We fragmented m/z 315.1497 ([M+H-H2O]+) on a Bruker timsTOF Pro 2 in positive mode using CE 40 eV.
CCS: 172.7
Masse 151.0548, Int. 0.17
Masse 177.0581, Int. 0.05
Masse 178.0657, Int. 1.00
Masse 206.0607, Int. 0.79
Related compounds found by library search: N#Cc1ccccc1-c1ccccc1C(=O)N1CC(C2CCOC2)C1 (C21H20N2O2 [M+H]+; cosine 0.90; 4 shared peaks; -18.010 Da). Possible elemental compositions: C14H20N8S (-0.5 ppm), C21H20N2O2 (+1.5 ppm), C14H17FN8O (+6.2 ppm); 50 CHNOPSFCl formulas within 10 ppm. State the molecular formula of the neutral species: C21H20N2O2. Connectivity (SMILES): c1ccc(C(=O)N2CCC(O)(C3CC3)C2)c(-c2ccccc2C#N)c1. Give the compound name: 2'-(3-cyclopropyl-3-hydroxypyrrolidine-1-carbonyl)-[1,1'-biphenyl]-2-carbonitrile.
